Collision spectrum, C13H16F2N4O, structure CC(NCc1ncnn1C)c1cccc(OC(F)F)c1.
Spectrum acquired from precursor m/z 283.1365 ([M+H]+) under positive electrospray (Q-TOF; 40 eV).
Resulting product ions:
| m/z | rel. int. |
|---|---|
| 77.039 | 13 |
| 84.056 | 48 |
| 96.056 | 34 |
| 103.055 | 57 |
| 113.083 | 11 |
| 121.065 | 100 |
| 131.050 | 14 |
| 171.062 | 39 |
